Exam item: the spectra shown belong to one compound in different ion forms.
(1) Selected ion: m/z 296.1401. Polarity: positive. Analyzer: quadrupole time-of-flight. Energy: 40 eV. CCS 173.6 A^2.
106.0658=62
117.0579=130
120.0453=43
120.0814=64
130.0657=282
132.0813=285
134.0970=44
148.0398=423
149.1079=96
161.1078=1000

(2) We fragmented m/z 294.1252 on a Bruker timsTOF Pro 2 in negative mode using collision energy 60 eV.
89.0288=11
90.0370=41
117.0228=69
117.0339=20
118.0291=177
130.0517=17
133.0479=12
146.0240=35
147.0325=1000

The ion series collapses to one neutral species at 295.1328 from 296.1401 as [M+H]+; 295.1325 from 294.1252 as [M-H]-.
Q: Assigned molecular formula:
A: C17H17N3O2
Q: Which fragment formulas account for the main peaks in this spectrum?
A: from the [M+H]+ precursor, 161.1078 C10H13N2+; 148.0398 C8H6NO2+; 132.0813 C9H10N+; 130.0657 C9H8N+; 117.0579 C8H7N+
Q: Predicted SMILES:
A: Oc1ccc2nc(CN3CCC(c4cccnc4)C3)oc2c1
